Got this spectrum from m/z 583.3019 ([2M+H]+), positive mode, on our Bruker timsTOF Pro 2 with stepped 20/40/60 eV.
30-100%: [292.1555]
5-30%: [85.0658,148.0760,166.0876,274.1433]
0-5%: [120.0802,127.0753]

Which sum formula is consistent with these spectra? C16H21NO4. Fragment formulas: 292.1555 C16H22NO4+; 274.1433 C16H20NO3+; 166.0876 C9H12NO2+; 148.0760 C9H10NO+; 85.0658 C5H9O+. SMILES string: O=C(O)CCc1cccc(NC(=O)CC2CCCCO2)c1.
